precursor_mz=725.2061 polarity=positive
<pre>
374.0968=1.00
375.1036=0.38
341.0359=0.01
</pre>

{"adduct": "[2M+Na]+", "neutral_mass": "351.1082", "formula": "C18H16F3NO3", "instrument": "Bruker timsTOF Pro 2", "collision_energy": "20/40/60 eV combined", "ccs": "247.0"}
